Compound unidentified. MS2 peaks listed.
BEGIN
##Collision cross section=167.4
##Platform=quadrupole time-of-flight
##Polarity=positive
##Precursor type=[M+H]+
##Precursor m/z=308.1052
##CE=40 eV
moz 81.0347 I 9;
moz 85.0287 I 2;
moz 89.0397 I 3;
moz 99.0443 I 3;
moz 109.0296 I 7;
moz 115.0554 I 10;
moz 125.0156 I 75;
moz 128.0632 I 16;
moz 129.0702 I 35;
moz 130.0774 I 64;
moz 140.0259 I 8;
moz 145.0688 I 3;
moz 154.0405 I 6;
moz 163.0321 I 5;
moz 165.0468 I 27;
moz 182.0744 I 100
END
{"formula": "C16H18ClNO3", "smiles": "O=C(CC1COC(=O)C1)NC1(Cc2cccc(Cl)c2)CC1"}
